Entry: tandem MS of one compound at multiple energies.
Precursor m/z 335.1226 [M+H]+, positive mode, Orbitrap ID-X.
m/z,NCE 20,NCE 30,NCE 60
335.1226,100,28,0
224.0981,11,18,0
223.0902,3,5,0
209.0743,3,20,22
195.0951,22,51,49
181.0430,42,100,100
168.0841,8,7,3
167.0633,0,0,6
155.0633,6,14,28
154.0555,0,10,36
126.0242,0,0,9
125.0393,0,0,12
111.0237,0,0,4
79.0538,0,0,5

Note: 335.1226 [C17H20FN2O2S+] is the top peak at low CE, replaced by 181.0430 [C8H9N2OS+] once the energy is high.
Fragments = 224.0981 C11H16N2OS+; 209.0743 C10H13N2OS+; 195.0951 C10H15N2S+; 181.0430 C8H9N2OS+; 155.0633 C7H11N2S+; 154.0555 C7H10N2S+; 125.0393 C7H6FO+
Formula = C17H19FN2O2S
Smiles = CCC(Oc1ccc(F)cc1)C(=O)Nc1nc2c(s1)CCCC2
Name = 2-(4-fluorophenoxy)-N-(4,5,6,7-tetrahydro-1,3-benzothiazol-2-yl)butanamide
